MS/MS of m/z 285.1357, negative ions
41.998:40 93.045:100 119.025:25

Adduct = [M-H]-
Formula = C15H18N4O2
Fragments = 119.025 C6H3N2O-, 93.045 C5H5N2-, 41.998 CNO-
Rdbe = 9
Groups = amide, pyridine, pyrazole
Smiles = Cn1cc(C(=O)Nc2ccncc2)c(C2CCOCC2)n1
Name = 1-methyl-3-(oxan-4-yl)-N-(pyridin-4-yl)-1H-pyrazole-4-carboxamide
Instrument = Orbitrap ID-X
Collision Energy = NCE 60
